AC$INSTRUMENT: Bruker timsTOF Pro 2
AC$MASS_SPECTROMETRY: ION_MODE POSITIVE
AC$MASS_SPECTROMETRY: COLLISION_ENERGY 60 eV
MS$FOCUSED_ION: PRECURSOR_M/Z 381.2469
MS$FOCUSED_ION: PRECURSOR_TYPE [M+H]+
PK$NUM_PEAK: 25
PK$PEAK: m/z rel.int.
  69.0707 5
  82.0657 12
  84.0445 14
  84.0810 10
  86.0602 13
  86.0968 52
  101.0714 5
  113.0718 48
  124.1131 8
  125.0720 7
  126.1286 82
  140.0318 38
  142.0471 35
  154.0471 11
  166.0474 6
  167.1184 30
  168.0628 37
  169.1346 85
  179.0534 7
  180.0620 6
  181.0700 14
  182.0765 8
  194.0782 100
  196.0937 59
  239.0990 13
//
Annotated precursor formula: C20H31F2N4O+. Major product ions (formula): 194.0782 C11H10F2N+; 169.1346 C9H17N2O+; 126.1286 C8H16N+. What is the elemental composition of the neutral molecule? C20H30F2N4O. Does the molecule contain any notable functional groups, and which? tertiary amine; aniline nitrogen; urea; benzene ring; piperidine; pyrrolidine; aryl fluoride. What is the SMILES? C1CCN(C(C)CNC(=O)NCC2CCN(c3ccc(F)c(F)c3)C2)CC1. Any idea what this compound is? 3-{[1-(3,4-difluorophenyl)pyrrolidin-3-yl]methyl}-1-[2-(piperidin-1-yl)propyl]urea.
